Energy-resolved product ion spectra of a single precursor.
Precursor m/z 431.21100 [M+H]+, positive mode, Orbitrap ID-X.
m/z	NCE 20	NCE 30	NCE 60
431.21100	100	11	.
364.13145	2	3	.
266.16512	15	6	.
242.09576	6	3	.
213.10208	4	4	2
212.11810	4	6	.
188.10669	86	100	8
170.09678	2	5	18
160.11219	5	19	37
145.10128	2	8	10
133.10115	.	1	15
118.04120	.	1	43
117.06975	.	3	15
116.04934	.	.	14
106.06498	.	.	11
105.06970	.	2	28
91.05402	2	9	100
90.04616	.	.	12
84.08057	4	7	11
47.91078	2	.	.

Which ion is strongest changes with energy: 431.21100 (C22H31N4O3S+) at the low end, 91.05402 (C7H7+) at the high end.
Q: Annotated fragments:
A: 266.16512 C17H20N3+, 188.10669 C12H14NO+, 170.09678 C12H12N+, 160.11219 C11H14N+, 118.04120 C8H6O+, 116.04934 C8H6N+, 106.06498 C7H8N+, 91.05402 C7H7+
Q: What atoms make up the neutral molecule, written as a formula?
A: C22H30N4O3S
Q: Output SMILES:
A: Cc1nn(Cc2ccc(C(=O)NCC3CC3)cc2)c(C)c1S(=O)(=O)N1CCCCC1
Q: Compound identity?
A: N-(CYCLOPROPYLMETHYL)-4-{[3,5-DIMETHYL-4-(PIPERIDINE-1-SULFONYL)-1H-PYRAZOL-1-YL]METHYL}BENZAMIDE
